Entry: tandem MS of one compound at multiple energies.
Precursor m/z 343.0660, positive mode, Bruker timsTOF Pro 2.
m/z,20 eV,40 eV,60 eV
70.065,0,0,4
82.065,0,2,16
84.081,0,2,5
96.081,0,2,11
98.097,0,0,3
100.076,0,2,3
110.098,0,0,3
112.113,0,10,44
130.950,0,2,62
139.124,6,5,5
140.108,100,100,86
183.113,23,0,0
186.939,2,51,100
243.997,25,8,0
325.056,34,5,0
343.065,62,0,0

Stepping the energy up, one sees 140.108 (C8H14NO+) lose its lead to 186.939 (C6H4BrO2+).
ADDUCT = [M+H]+
FRAGMENTS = 325.056 C14H18BrN2O2+; 243.997 C9H11BrNO2+; 186.939 C6H4BrO2+; 183.113 C9H15N2O2+; 140.108 C8H14NO+; 130.950 C4H4Br+; 112.113 C7H14N+; 96.081 C6H10N+
FORMULA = C14H19BrN2O3
SMILES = Cc1cc(C(=O)NCC(C)N2CCCCC2=O)oc1Br
NAME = 5-bromo-4-methyl-N-[2-(2-oxopiperidin-1-yl)propyl]furan-2-carboxamide
